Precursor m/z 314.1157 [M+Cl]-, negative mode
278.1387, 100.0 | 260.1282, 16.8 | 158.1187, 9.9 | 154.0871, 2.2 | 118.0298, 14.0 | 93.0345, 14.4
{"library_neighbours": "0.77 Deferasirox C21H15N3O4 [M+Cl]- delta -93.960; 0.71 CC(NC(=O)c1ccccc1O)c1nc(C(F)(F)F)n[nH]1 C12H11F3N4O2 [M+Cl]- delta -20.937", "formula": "C15H21NO4", "precursor_ion": "C15H21ClNO4-", "fragments": "278.1387 C15H20NO4-, 260.1282 C15H18NO3-, 93.0345 C6H5O-", "smiles": "O=C(O)CCCCCCCNC(=O)c1ccccc1O", "name": "Salcaprozic acid", "instrument": "Orbitrap ID-X, MSn scans merged into one pseudo-MS2", "collision_energy": "stepped or merged NCE 15/20/40/60"}
